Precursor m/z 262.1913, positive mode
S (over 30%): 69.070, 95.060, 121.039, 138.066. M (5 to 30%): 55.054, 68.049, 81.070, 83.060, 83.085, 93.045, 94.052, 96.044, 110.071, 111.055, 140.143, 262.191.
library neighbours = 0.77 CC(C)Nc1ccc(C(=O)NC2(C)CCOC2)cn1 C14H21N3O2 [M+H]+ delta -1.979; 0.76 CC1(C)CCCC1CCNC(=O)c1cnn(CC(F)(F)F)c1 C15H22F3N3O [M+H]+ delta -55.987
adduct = [M+H]+
formula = C15H23N3O
fragments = 140.143 C9H18N+, 138.066 C6H8N3O+, 121.039 C6H5N2O+, 95.060 C5H7N2+, 69.070 C5H9+
groups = amide; pyrimidine
smiles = CCC(NC(=O)Cc1cncnc1)C1CCCCC1
instrument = Orbitrap ID-X
collision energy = NCE 45%
